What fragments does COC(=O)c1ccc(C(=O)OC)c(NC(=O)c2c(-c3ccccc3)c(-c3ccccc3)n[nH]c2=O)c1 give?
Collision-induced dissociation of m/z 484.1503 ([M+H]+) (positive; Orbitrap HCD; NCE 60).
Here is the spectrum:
       mz  Relative assignment
  95.0490       191
 181.0398        78 C11H5N2O+
 182.0238        64 C11H4NO2+
 190.0499        68 C10H8NO3+
 191.0857       215
 200.0343       113 C11H6NO3+
 201.0700        89
 204.0809       147
 218.0730        62
 220.0759        72
 229.0760        66  C16H9N2+
 247.0865       209 C16H11N2O+
 248.0706       130
 257.0709        70 C17H9N2O+
 275.0817      1000 C17H11N2O2+
 319.0998        70
